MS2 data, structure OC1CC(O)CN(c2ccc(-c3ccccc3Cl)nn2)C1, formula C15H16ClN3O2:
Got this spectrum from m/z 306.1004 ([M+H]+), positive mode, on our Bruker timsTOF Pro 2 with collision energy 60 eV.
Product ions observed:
n	mass	abundance
1	111.000	100.0
2	115.055	18.2
3	138.011	26.2
4	149.016	41.2
5	155.063	37.7
6	189.022	70.4
7	230.049	57.0
8	244.064	23.2
Ion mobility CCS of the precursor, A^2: 168.0
